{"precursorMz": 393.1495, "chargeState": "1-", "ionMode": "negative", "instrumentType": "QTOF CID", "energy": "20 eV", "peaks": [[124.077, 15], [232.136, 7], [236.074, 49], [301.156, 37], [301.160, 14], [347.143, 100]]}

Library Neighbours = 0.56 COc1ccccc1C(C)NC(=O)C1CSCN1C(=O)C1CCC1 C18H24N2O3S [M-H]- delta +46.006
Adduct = [M+HCOO]-
Candidate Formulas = C18H24N2O3S (+1.5 ppm), C15H22F6O2 (-3.2 ppm), C13H25ClN6OS (+4.0 ppm); 67 CHNOPSFCl formulas within 10 ppm
Formula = C18H24N2O3S
Smiles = C(=O)(C1CCC1)N1CSCC1C(=O)NCCc1ccc(OC)cc1
